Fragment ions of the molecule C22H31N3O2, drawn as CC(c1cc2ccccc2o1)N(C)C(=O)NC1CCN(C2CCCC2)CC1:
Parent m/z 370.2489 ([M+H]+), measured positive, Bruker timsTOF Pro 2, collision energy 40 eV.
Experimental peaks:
+++ (30-100%): [145.066, 195.150]
++ (5-30%): [84.082, 117.071, 127.088, 152.144]
+ (0-5%): [115.055, 169.171]
